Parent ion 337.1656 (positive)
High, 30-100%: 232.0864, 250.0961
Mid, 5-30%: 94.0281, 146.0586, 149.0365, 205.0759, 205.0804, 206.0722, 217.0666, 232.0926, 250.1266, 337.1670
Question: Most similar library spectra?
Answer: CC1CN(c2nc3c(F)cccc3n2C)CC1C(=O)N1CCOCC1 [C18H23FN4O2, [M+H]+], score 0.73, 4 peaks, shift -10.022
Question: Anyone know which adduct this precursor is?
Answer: [M+H]+
Question: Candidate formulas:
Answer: C19H20N4O2 (-0.9 ppm), C14H21ClN8 (+1.6 ppm), C15H26ClFN2O3 (-9.7 ppm); 42 CHNOPSFCl formulas within 10 ppm
Question: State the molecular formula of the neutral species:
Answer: C19H20N4O2
Question: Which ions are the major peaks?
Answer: 250.0961 C15H12N3O+, 232.0864 C15H10N3+, 206.0722 C13H8N3+, 205.0759 C14H9N2+, 146.0586 C9H8NO+
Question: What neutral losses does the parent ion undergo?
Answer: C4H9NO (morpholine) to 250.0961
Question: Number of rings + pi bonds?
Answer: 12
Question: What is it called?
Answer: 5-cyano-N-{2-methyl-5-[(morpholin-4-yl)methyl]phenyl}pyridine-2-carboxamide
Question: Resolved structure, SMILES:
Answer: Cc1ccc(CN2CCOCC2)cc1NC(=O)c1ccc(C#N)cn1
Question: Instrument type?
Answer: Bruker timsTOF Pro 2
Question: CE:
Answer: 20/40/60 eV combined
Question: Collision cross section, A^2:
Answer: 189.0
